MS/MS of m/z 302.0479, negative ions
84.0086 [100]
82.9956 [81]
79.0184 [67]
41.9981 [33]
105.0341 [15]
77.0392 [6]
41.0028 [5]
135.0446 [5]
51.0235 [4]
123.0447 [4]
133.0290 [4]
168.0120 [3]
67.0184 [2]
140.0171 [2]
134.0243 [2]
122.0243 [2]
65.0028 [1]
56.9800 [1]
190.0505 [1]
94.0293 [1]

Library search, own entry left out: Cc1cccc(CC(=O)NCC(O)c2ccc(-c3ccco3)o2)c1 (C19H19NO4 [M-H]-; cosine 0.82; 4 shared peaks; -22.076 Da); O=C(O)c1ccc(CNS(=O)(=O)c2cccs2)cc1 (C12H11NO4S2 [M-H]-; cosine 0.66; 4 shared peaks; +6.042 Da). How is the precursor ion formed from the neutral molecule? [M-H]-. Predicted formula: C15H13NO4S. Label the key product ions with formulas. 84.0086 C3H2NO2-; 82.9956 C4H3S-; 79.0184 C5H3O-. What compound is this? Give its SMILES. O=C(NCC(O)c1ccc(-c2ccco2)o1)c1cccs1. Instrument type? Orbitrap ID-X. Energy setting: 60% (normalized).
